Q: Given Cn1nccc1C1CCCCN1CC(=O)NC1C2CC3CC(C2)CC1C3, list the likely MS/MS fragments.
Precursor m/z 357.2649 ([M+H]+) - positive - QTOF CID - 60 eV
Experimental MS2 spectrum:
strong (>30%): 93.0705 [C7H9+] 135.1174 [C10H15+]
medium (5-30%): 77.0395 [C6H5+] 79.0551 [C6H7+] 81.0708 [C6H9+] 91.0548 107.0861 [C8H11+]
weak (<5%): 67.0554 [C5H7+] 95.0614 [C5H7N2+] 96.0815 [C6H10N+] 105.0703 [C8H9+] 149.1079 [C9H13N2+]
